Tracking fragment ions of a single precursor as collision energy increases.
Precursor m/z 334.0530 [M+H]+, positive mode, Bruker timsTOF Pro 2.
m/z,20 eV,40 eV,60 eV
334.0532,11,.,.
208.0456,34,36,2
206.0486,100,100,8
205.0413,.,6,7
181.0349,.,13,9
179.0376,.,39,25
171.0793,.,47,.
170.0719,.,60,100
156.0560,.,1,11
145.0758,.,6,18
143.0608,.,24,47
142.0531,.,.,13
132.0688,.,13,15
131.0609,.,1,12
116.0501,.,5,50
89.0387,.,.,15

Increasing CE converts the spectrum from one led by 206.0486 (C10H9ClN3+) to one led by 170.0719 (C10H8N3+).
Fragments	206.0486 C10H9ClN3+; 170.0719 C10H8N3+; 156.0560 C9H6N3+; 143.0608 C9H7N2+; 142.0531 C9H6N2+; 132.0688 C8H8N2+; 131.0609 C8H7N2+; 89.0387 C7H5+
Formula	C14H12ClN5OS
Smiles	c1(CNC(=O)c2cscn2)ccc(C)nc1-n1cc(Cl)cn1
